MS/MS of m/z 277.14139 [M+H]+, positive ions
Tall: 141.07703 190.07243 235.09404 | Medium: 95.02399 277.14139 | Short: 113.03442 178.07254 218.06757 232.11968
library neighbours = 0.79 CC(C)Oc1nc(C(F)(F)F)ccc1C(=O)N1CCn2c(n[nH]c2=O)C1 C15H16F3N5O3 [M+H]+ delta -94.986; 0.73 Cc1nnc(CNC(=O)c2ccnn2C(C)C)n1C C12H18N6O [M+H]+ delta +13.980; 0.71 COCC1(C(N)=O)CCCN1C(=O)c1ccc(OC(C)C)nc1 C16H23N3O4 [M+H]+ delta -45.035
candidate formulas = C7H19F3N6S (-1.0 ppm), C9H17FN6O3 (-1.8 ppm), C12H16N6O2 (+2.3 ppm), C10H21N4O3P (-3.7 ppm); 10 CHNOPSFCl formulas within 5 ppm
formula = C12H16N6O2
smiles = CC(C)n1nccc1C(=O)Nc1cnn(CC(N)=O)c1
instrument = Orbitrap ID-X
collision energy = NCE 20
